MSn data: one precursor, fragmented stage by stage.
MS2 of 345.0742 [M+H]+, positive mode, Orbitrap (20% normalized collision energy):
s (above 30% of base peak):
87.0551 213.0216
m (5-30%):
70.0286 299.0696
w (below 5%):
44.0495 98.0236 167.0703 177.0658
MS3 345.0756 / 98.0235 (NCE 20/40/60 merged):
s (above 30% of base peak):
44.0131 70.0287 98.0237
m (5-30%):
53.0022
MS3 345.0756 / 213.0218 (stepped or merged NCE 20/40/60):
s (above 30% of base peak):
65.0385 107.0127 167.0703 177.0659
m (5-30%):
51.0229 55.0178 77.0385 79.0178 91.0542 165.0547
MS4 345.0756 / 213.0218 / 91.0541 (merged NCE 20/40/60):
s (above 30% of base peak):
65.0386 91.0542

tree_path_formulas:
C13H17N2O7S+, minus C9H13NO5S gives C4H4NO2+
C13H17N2O7S+, minus C4H8N2O3 gives C9H9O4S+, minus C2H2O4S gives C7H7+
Molecular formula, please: C13H16N2O7S
Give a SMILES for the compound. NC(=O)CC(NS(=O)(=O)c1ccc2c(c1)OCCCO2)C(=O)O
Exam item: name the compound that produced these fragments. (2S)-3-carbamoyl-2-(3,4-dihydro-2H-1,5-benzodioxepine-7-sulfonamido)propanoic acid
